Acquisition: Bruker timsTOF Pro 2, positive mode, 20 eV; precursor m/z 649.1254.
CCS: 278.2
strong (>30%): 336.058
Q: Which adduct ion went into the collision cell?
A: [2M+Na]+
Q: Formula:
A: C13H10F3N3O3
